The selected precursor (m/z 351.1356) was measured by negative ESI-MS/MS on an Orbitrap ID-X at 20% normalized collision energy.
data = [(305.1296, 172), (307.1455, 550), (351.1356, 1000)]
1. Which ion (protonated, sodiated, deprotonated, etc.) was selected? [M-H]-
2. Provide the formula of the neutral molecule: C20H20N2O4
3. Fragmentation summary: 307.1455 C19H19N2O2-; 305.1296 C19H17N2O2-
4. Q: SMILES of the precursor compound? OC(=O)c1cccc(C(=O)Nc2cccc(C(=O)N3CCCCC3)c2)c1
